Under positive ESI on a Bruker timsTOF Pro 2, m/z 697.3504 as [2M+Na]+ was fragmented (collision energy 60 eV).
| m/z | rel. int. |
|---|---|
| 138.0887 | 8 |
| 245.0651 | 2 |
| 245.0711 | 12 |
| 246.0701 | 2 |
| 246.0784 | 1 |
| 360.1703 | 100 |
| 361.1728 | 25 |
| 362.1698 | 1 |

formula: C17H24FN3O3
smiles: CN(CC1CCCO1)C(=O)NCCNC(=O)Cc1ccc(F)cc1
